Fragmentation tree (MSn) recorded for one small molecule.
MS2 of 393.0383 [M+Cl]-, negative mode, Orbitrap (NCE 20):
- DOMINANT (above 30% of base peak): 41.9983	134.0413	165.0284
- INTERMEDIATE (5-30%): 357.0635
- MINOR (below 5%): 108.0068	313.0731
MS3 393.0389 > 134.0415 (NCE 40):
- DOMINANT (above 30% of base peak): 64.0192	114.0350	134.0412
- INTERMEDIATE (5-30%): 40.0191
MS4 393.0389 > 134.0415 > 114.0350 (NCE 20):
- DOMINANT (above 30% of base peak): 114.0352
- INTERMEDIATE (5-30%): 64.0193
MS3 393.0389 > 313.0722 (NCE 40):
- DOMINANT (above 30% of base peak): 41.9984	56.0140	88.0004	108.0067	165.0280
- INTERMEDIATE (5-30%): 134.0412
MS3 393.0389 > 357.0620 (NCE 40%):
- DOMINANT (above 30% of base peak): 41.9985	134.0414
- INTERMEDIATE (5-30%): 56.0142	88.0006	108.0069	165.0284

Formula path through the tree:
C14H10ClF4N4O3- -(CHClO2)-> C13H9F4N4O-
C14H10ClF4N4O3- -(ClH)-> C14H9F4N4O3-
- Candidate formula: C14H10F4N4O3
- Write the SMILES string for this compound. n1c(CC(F)(F)F)noc1Cn1c(Cc2ccc(F)cc2)noc1=O
